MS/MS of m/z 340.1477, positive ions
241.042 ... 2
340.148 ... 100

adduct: [M+H]+
neutral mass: 339.1405
formula: C19H21N3OS
rdbe: 11
groups: amide; benzene ring; piperidine; imidazole; thiazole
smiles: c12nc(-c3ccccc3)cn1c(CC(=O)N1CCC(C)CC1)cs2
instrument: Orbitrap ID-X
collision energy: NCE 20%
